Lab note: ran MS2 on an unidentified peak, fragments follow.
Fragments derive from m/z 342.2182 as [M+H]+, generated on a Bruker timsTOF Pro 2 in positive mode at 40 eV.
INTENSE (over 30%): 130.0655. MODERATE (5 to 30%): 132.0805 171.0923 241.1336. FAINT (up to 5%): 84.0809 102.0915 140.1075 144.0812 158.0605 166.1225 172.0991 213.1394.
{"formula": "C20H27N3O2", "smiles": "CC1CN(C2CCN(C(=O)Cn3ccc4ccccc43)CC2)CCO1"}
